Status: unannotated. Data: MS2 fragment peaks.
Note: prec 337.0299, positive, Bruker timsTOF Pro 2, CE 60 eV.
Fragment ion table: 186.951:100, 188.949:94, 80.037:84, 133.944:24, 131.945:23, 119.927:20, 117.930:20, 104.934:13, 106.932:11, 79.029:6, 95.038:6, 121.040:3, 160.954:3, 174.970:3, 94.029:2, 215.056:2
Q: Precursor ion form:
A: [M+H]+
Q: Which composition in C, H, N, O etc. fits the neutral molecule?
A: C13H13BrN4O2
Q: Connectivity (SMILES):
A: n1(C)ncc(Br)c1C(=O)N1CC(C)Oc2ncccc21
